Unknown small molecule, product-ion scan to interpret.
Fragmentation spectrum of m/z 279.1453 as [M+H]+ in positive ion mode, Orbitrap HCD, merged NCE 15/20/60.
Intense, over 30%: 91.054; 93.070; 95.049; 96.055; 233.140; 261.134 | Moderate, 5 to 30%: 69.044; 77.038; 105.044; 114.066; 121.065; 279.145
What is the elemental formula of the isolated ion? C13H19N4O3+. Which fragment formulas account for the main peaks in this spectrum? 261.134 C13H17N4O2+, 233.140 C12H17N4O+, 96.055 C4H6N3+. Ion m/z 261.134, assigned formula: C13H17N4O2+. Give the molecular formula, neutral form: C13H18N4O3. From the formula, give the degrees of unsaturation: 7. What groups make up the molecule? carboxylic acid, amide. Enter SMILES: C(=O)(O)C1(C(=O)NCc2cnn(C)n2)CC2(CCC2)C1.
